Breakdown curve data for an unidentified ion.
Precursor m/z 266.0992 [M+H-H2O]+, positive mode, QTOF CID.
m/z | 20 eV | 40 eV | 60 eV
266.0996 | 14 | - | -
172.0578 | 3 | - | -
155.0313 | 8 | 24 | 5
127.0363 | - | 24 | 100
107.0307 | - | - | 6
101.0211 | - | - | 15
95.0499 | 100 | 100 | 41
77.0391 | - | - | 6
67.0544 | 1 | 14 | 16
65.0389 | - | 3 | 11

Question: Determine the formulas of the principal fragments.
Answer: 155.0313 C8H5F2O+, 127.0363 C7H5F2+, 67.0544 C5H7+, 65.0389 C5H5+
Question: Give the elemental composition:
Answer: C14H15F2NO3
Question: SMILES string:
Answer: O=C(NC1CCCC1C(=O)O)c1ccc(C(F)F)cc1
